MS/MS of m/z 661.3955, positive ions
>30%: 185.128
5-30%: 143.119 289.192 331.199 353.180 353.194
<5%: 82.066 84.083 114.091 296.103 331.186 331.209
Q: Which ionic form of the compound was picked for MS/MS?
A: [2M+H]+
Q: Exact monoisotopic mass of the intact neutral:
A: 330.1943
Q: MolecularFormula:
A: C19H26N2O3
Q: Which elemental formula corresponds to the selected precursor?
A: C38H53N4O6+
Q: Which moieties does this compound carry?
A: amide, benzene ring, piperidine, morpholine
Q: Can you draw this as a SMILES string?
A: CC(=O)N1CCOC2CCN(C(=O)Cc3cc(C)ccc3C)CC21
Q: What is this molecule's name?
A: 1-{4-acetyl-octahydro-2H-pyrido[4,3-b][1,4]oxazin-6-yl}-2-(2,5-dimethylphenyl)ethan-1-one
Q: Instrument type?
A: Bruker timsTOF Pro 2
Q: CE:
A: 60 eV
Q: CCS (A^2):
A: 254.1
